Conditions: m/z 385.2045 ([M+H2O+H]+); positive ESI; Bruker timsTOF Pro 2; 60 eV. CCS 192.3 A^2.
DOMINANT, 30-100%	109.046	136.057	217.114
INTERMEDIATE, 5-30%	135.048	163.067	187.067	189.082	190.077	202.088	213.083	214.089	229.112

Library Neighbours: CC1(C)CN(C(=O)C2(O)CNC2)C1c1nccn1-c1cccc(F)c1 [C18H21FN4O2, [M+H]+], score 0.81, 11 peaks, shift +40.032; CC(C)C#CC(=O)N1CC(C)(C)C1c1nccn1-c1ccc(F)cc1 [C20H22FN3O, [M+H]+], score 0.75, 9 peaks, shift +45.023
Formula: C21H23FN4O
Fragments: 217.114 C13H14FN2+, 213.083 C13H10FN2+, 187.067 C11H8FN2+, 163.067 C9H8FN2+, 109.046 C7H6F+
Smiles: CC1CC(C#N)(C(=O)N2CC(C)(C)C2c2nccn2-c2ccc(F)cc2)C1
